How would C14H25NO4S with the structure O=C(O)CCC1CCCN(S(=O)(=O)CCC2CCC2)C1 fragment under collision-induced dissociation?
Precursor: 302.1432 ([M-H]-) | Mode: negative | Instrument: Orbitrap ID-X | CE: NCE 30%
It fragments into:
63.962, 0.04 O2S- | 64.970, 0.05 HO2S- | 145.032, 0.03 C6H9O2S- | 147.048, 0.04 C6H11O2S- | 156.102, 1.00 C8H14NO2- | 176.074, 0.17 C7H14NO2S- | 258.153, 0.13 C13H24NO2S- | 302.142, 0.14 C14H24NO4S-
